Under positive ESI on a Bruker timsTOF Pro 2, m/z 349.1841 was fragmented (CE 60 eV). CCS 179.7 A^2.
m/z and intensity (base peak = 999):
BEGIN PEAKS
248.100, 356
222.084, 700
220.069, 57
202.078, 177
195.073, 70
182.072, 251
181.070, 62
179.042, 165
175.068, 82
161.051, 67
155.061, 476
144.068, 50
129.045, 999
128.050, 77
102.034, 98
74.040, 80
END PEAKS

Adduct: [M+H]+
Formula: C18H22F2N4O
Smiles: FC(F)c1nc(N2CCN(CC3CCCO3)CC2)c2ccccc2n1
